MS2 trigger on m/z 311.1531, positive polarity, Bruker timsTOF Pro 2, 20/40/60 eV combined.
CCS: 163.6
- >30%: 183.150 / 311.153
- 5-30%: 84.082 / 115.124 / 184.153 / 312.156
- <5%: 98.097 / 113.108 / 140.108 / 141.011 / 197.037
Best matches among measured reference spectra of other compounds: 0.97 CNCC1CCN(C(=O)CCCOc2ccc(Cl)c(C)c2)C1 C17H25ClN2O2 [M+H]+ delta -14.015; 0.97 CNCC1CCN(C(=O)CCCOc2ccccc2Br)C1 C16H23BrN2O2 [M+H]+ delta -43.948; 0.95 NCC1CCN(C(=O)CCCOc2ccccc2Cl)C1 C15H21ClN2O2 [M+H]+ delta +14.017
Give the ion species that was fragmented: [M+H]+
Provide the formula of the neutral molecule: C16H23ClN2O2
Compound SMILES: CNCC1CCN(C(=O)CCCOc2ccccc2Cl)C1
